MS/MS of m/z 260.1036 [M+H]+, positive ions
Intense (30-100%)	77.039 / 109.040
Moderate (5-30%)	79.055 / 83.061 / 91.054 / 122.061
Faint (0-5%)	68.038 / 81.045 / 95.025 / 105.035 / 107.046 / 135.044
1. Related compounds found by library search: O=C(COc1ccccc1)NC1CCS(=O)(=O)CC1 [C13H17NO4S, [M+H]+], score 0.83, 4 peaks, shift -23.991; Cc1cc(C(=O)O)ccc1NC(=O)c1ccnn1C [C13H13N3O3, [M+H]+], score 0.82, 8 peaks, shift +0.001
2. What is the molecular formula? C13H13N3O3
3. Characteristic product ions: 105.035 = benzoyl, 77.039 = phenyl
4. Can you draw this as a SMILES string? O=C(O)c1ccc(NC(=O)c2ccnn2C)cc1C
5. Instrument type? Bruker timsTOF Pro 2
6. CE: 60 eV
7. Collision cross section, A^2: 167.6
